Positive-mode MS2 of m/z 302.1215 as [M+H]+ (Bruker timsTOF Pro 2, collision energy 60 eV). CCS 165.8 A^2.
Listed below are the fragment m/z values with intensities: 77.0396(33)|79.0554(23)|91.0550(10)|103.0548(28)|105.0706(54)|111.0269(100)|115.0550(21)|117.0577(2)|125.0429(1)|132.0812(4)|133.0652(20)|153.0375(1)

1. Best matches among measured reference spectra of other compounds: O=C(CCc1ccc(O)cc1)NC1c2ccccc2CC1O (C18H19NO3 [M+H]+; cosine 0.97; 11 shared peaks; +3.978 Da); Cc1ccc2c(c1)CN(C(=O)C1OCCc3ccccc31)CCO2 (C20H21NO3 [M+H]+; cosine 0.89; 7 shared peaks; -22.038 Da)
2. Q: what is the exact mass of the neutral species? 301.1136
3. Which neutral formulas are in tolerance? C10H19N7S2 (-0.4 ppm), C12H22F3NS2 (-1.2 ppm), C17H19NO2S (+1.9 ppm); 36 CHNOPSFCl formulas within 10 ppm
4. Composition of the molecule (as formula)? C17H19NO2S
5. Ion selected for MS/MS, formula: C17H20NO2S+
6. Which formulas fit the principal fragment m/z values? 111.0269 C6H7S+; 105.0706 C8H9+; 103.0548 C8H7+; 79.0554 C6H7+; 77.0396 C6H5+
7. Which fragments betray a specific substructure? 91.0550 = benzyl/tropylium, 77.0396 = phenyl
8. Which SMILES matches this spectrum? Cc1ccc(CCC(=O)NC2c3ccccc3CC2O)s1
